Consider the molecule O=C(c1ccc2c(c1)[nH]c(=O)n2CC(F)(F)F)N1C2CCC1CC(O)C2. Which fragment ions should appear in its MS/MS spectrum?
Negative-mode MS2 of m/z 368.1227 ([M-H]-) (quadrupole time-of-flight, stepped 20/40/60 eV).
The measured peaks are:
127.0298 ... 13.8; 155.0249 ... 4.7; 192.0566 ... 3.6;
270.1242 ... 15.1; 300.1153 ... 91.6; 328.1103 ... 6.5;
348.1160 ... 100.0; 368.1231 ... 77.2
CCS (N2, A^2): 191.5
